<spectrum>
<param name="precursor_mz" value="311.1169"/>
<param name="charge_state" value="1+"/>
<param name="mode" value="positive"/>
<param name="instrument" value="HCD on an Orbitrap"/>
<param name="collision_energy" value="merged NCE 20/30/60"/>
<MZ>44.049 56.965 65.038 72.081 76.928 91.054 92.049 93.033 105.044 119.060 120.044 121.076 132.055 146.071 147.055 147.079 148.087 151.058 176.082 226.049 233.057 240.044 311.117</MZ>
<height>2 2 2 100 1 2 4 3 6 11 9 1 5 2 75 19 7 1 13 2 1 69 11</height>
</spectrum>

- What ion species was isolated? [M+H]+
- Molecular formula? C13H18N4O3S
- Resolved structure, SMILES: C1CCCN1S(=O)(=O)NCCn1cc(-c2ccoc2)cn1
